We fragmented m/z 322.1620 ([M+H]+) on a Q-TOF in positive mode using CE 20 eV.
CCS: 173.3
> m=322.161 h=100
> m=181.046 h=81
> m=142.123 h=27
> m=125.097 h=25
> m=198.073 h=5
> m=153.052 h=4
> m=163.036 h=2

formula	C18H21F2NO2
groups	amide, benzene ring, aryl fluoride
smiles	O1CCC2C(NC(=O)C3CC3c3ccc(F)cc3F)C(C)(C)C12
name	2-(2,4-difluorophenyl)-N-{7,7-dimethyl-2-oxabicyclo[3.2.0]heptan-6-yl}cyclopropane-1-carboxamide
